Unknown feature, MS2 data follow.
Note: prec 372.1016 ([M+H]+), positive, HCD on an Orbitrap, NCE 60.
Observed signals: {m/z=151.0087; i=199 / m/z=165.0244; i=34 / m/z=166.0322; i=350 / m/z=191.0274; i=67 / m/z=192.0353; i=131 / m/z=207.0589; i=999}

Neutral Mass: 371.0940
Precursor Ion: C18H18N3O4S+
Fragments: 207.0589 C10H11N2OS+, 192.0353 C9H8N2OS+, 191.0274 C9H7N2OS+, 166.0322 C8H8NOS+, 151.0087 C7H5NOS+
Formula: C18H17N3O4S
Rdbe: 12
Groups: amide; methoxy; aniline nitrogen; benzene ring; thiazole
Smiles: COc1cccc2sc(N(C)CC(=O)Nc3ccc4c(c3)OCO4)nc12
